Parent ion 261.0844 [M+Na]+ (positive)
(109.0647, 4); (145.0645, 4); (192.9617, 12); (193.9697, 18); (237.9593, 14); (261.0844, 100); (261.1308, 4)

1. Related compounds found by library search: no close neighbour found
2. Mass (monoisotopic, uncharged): 238.0954
3. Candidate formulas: C9H16F2N2OS (+0.2 ppm), C11H14N2O4 (-0.7 ppm), C11H20ClFS (-2.7 ppm), C6H15ClN6O2 (+2.8 ppm), C12H15FN2S (+5.0 ppm)
4. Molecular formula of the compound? C11H14N2O4
5. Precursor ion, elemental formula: C11H14N2NaO4+
6. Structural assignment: COC(=O)Nc1ccc(C)c(NC(=O)OC)c1
7. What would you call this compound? Obtucarbamate A
8. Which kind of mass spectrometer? Orbitrap ID-X
9. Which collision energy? 20% (normalized)
